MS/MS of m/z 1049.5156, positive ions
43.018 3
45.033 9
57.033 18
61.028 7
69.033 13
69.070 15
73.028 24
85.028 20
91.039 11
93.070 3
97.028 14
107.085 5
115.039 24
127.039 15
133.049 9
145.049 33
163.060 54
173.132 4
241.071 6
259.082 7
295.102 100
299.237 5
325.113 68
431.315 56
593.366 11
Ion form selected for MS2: [M+H]+
Write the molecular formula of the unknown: C50H80O23
Major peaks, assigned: 431.315 C27H43O4+, 325.113 C12H21O10+, 163.060 C6H11O5+, 145.049 C6H9O4+, 115.039 C5H7O3+, 85.028 C4H5O2+, 73.028 C3H5O2+, 57.033 C3H5O+
Unsaturation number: 11
Which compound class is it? Lipids and lipid-like molecules > Steroids and steroid derivatives
How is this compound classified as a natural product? Terpenoids > Steroids
SMILES: C1(CO)OC(OC2CCC3(C)C(CCC4C3CC(=O)C3(C)C4CC4OC5(CCC(C)CO5)C(C)C43)C2)C(O)C(O)C1OC1OC(CO)C(O)C(OC2OCC(O)C(O)C2O)C1OC1OC(CO)C(O)C(O)C1O
Substance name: Terrestrosin D
In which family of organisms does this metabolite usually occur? Zygophyllaceae
MS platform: Orbitrap ID-X, MSn scans merged into one pseudo-MS2
Which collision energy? NCE 15/20/40/60 merged
